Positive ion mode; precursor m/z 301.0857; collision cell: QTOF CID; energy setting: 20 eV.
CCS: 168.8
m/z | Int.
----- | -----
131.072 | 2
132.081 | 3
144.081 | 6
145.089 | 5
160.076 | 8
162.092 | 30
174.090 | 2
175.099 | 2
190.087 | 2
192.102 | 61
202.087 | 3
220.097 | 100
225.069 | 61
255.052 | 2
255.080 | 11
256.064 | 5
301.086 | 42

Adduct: [M+H]+
Formula: C12H16N2O5S
Precursor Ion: C12H17N2O5S+
Smiles: NS(=O)(=O)c1ccc2c(c1)N(CCOCC(=O)O)CC2
